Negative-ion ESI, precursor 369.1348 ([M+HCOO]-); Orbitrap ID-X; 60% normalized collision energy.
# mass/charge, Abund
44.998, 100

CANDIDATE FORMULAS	C13H20N6O2S (-0.8 ppm), C21H16N4 (-2.8 ppm), C12H24N2O6S (+3.4 ppm); 21 CHNOPSFCl formulas within 5 ppm
FORMULA	C13H20N6O2S
